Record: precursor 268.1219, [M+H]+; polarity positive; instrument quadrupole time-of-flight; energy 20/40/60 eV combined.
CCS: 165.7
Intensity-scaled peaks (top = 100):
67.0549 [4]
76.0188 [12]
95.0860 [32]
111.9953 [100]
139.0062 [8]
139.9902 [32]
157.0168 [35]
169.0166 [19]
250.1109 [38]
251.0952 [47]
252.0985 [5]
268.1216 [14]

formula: C13H18ClN3O
smiles: NCC(NC(=O)c1ccc(Cl)cn1)C1CCCC1
